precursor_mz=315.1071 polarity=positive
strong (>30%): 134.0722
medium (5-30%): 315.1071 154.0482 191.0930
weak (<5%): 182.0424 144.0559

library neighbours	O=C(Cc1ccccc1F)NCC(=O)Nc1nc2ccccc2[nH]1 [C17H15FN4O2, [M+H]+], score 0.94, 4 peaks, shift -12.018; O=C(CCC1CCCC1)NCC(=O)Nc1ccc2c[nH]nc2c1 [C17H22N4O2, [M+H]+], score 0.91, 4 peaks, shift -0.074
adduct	[M+H]+
formula	C13H13F3N4O2
fragments	191.0930 C9H11N4O+, 182.0424 C6H7F3NO2+, 154.0482 C5H7F3NO+
groups	amide; benzene ring; pyrazole; trifluoromethyl
smiles	O=C(CCC(F)(F)F)NCC(=O)Nc1ccc2c[nH]nc2c1
instrument	Bruker timsTOF Pro 2
collision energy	20 eV
ccs	173.4
